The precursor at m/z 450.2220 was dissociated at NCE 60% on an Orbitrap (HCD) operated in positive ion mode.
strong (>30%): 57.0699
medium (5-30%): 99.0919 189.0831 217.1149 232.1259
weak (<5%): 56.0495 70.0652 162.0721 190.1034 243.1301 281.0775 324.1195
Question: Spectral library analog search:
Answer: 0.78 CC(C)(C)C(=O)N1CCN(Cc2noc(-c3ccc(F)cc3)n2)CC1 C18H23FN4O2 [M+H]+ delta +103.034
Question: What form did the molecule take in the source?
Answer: [M+H]+
Question: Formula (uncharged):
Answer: C23H32FN3O3S
Question: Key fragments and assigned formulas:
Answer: 189.0831 C11H10FN2+; 99.0919 C5H11N2+; 57.0699 C4H9+; 56.0495 C3H6N+
Question: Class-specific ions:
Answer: 57.0699 = butyl cation
Question: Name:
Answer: 1-{4-[5-(4-FLUOROPHENYL)-4-METHYL-1,1-DIOXIDO-3-ISOTHIAZOLYL]-1,4-DIAZEPAN-1-YL}-2-PROPYL-1-PENTANONE
Question: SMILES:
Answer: CCCC(CCC)C(=O)N1CCCN(C2=NS(=O)(=O)C(c3ccc(F)cc3)=C2C)CC1
